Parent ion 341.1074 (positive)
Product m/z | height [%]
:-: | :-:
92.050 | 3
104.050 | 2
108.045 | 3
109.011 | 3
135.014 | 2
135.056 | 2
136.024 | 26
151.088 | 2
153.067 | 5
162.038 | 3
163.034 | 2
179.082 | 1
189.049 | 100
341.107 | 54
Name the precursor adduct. [M+H]+
What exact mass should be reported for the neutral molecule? 340.0994
Possible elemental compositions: C17H16N4O2S (+2.1 ppm), C10H20ClF3N2O5 (-3.4 ppm), C16H20O6S (+6.1 ppm), C9H15ClF2N8O2 (+7.8 ppm); 89 CHNOPSFCl formulas within 10 ppm
Give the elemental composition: C17H16N4O2S
Please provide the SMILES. c1(C(=O)NC(C)c2nc(-c3cccnc3)cs2)cc(C)nc(O)c1
Instrument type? Bruker timsTOF Pro 2
Collision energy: stepped 20/40/60 eV
CCS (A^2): 175.6
